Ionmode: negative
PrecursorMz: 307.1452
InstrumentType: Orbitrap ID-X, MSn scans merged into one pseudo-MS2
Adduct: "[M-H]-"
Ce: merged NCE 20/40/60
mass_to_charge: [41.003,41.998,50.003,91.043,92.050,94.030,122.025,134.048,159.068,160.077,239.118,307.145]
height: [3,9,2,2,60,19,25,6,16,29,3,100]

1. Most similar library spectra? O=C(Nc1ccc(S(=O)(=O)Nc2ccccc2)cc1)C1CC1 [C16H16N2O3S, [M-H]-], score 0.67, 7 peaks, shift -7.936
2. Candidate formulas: C19H20N2O2 (0.0 ppm), C10H22FN6O2P (-0.4 ppm), C11H21F5N2O2 (+0.5 ppm); 13 CHNOPSFCl formulas within 5 ppm
3. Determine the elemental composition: C19H20N2O2
4. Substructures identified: amide; benzene ring
5. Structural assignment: CC(NC(=O)c1ccc(NC(=O)C2CC2)cc1)c1ccccc1
